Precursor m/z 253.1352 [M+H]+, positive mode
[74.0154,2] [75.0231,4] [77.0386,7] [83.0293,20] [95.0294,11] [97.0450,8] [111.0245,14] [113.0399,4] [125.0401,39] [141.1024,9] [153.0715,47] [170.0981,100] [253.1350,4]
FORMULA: C13H17FN2O2
GROUPS: urea; benzene ring; aryl fluoride
SMILES: C=CCNC(=O)NC(C)COc1ccccc1F
INSTRUMENT: Bruker timsTOF Pro 2
COLLISION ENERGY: 20/40/60 eV combined
CCS: 155.2
